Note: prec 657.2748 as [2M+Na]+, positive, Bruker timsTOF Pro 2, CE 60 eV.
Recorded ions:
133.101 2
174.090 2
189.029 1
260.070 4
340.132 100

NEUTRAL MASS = 317.1427
FORMULA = C18H20FNO3
SMILES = O=C(O)C(CNC(=O)C1CC2C=CC1CC2)c1ccc(F)cc1
